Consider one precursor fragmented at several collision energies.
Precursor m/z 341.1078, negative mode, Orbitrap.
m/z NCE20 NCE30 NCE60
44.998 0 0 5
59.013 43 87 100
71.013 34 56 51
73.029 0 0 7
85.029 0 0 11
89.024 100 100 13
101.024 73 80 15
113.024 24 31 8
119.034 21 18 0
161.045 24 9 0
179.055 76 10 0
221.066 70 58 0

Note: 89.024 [C3H5O3-] is the top peak at low CE, replaced by 59.013 [C2H3O2-] once the energy is high.
- Ionized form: [M-H]-
- Formula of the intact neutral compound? C12H22O11
- Chemotaxonomic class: Organic oxygen compounds / Organooxygen compounds
- Chemical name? melibiose
- Canonical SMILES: C1(O)C(OCC2OC(O)C(O)C(O)C2O)OC(CO)C(O)C1O
